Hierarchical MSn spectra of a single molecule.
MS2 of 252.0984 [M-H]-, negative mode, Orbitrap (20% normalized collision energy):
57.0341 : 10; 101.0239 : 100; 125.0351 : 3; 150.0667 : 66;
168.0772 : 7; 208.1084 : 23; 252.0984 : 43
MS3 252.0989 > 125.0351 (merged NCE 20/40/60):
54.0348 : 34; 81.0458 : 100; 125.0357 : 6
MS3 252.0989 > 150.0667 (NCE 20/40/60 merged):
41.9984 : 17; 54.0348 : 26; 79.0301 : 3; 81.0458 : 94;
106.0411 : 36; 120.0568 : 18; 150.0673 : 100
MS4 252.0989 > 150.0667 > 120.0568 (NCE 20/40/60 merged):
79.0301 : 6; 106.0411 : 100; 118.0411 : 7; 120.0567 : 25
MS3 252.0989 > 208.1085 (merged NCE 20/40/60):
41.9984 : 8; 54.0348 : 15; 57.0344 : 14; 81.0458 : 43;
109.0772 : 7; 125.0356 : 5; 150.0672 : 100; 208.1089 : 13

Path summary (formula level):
C11H14N3O4- -(C4H6O3)-> C7H8N3O- -(CH2O)-> C6H6N3-
C11H14N3O4- -(CO2)-> C10H14N3O2-
formula	C11H15N3O4
smiles	C1(CC(=O)O)COCCN1C(=O)c1[nH]ncc1C
name	2-[4-(4-methyl-1H-pyrazole-3-carbonyl)morpholin-3-yl]acetic acid
